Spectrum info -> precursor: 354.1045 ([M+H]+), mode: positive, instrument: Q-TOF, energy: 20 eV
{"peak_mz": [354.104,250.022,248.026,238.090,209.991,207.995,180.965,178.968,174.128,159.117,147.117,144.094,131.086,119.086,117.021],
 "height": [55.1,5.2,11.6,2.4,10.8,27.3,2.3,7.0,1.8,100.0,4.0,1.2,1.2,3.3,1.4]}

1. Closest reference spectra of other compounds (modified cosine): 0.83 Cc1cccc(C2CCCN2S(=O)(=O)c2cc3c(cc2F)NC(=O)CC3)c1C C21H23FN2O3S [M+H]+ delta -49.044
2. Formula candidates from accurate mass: C11H23ClF2NO5P (+0.5 ppm), C8H22Cl2FN7OS (+1.3 ppm), C16H20ClN3O2S (+2.1 ppm), C12H10F3N9O (+3.4 ppm), C12H18F3N5S2 (+4.7 ppm); 97 CHNOPSFCl formulas within 10 ppm
3. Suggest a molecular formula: C16H20ClN3O2S
4. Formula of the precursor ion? C16H21ClN3O2S+
5. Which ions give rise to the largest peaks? 178.968 C4H4ClN2O2S+, 159.117 C12H15+, 147.117 C11H15+
6. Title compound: 4-chloro-5-{[3-(3,5-dimethylphenyl)pyrrolidin-1-yl]sulfonyl}-1-methyl-1H-pyrazole
7. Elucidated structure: C1C(c2cc(C)cc(C)c2)CCN1S(=O)(=O)c1c(Cl)cnn1C
